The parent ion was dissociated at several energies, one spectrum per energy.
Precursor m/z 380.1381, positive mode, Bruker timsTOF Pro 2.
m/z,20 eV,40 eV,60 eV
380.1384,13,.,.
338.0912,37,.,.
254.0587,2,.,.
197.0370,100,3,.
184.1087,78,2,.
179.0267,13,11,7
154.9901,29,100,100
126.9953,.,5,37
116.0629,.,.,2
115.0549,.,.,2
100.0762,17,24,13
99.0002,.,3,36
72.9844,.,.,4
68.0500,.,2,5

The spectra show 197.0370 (C10H10ClO2+) as the strongest signal at low energy, with 154.9901 (C7H4ClO2+) taking its place at high energy.
Anyone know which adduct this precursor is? [M+H]+. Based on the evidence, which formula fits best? C18H22ClN3O4. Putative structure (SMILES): COC1CC(c2nc(C)no2)N(C(=O)c2cc(Cl)ccc2OC(C)C)C1.
